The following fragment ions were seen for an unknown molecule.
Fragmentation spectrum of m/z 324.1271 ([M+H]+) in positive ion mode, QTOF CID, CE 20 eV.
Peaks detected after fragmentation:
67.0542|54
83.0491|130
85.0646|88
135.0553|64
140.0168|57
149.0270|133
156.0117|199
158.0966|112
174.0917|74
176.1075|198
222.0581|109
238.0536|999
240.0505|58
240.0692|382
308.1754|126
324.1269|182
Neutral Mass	323.1191
Precursor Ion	C16H22NO4S+
Fragments	240.0692 C11H14NO3S+; 238.0536 C11H12NO3S+; 222.0581 C11H12NO2S+; 176.1075 C11H14NO+; 158.0966 C11H12N+; 156.0117 C6H6NO2S+; 149.0270 C5H9O3S+; 83.0491 C5H7O+
Formula	C16H21NO4S
Rdbe	7
Groups	amide; sulfone; benzene ring
Smiles	CC1CC1C(=O)Nc1ccc(S(=O)(=O)CC2CCCO2)cc1
